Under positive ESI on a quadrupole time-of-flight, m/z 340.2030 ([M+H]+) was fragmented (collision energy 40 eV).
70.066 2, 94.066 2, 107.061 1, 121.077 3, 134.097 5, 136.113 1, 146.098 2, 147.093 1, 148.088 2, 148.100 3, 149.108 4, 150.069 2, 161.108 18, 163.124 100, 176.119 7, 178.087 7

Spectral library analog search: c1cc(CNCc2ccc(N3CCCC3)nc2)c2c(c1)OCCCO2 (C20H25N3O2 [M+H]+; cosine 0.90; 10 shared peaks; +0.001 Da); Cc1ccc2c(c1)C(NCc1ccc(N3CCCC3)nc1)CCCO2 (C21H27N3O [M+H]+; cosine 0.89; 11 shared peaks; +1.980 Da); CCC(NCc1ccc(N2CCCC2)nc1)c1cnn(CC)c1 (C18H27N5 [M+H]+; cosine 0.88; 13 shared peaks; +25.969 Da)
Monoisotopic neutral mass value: 339.1947
Candidate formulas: C17H26FN3O3 (-0.3 ppm), C11H27FN7O2P (+2.8 ppm), C20H25N3O2 (+3.1 ppm), C12H29N5O4S (+5.0 ppm), C15H26ClN7 (+5.6 ppm); 27 CHNOPSFCl formulas within 10 ppm
Neutral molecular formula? C20H25N3O2
Q: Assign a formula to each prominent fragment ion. 178.087 C10H12NO2+; 176.119 C10H14N3+; 163.124 C10H15N2+; 161.108 C10H13N2+; 134.097 C9H12N+
Which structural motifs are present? methoxy; secondary amine; benzene ring; pyridine; pyrrolidine
Common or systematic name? 7-methoxy-N-{[6-(pyrrolidin-1-yl)pyridin-3-yl]methyl}-3,4-dihydro-2H-1-benzopyran-4-amine
Inferred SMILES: C1CCN(c2ccc(CNC3CCOc4cc(OC)ccc43)cn2)C1
